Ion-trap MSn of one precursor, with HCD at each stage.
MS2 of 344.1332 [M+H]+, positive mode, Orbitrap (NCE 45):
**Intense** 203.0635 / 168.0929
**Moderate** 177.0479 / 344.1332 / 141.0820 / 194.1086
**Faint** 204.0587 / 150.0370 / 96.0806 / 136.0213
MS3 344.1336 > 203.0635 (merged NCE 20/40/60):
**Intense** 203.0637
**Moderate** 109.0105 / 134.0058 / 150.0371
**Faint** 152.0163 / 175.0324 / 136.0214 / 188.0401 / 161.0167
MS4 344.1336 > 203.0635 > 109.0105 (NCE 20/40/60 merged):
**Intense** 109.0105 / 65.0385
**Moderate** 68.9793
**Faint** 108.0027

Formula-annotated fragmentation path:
C17H19FN5S+ -(C6H8FN3)-> C11H11N2S+
So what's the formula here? C17H18FN5S. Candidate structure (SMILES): Cc1nc(C)c(F)c(N2CCN(c3nc4ccccc4s3)CC2)n1. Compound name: 2-[4-(5-fluoro-2,6-dimethylpyrimidin-4-yl)piperazin-1-yl]-1,3-benzothiazole.
